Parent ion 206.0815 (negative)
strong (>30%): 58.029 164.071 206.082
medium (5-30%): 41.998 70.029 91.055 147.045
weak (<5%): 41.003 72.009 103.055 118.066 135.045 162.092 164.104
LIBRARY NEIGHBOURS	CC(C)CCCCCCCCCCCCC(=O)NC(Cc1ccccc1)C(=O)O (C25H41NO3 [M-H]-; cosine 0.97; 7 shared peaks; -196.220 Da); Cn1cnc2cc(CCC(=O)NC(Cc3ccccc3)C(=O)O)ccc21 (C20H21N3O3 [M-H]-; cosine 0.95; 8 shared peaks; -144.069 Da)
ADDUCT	[M-H]-
NEUTRAL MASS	207.0895
FORMULA	C11H13NO3
NP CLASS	Amino acids and Peptides; Small peptides
SMILES	CC(=O)NC(Cc1ccccc1)C(=O)O
NAME	N-Acetyl-L-phenylalanine
INSTRUMENT	Orbitrap ID-X
COLLISION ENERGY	stepped or merged NCE 20/30/60
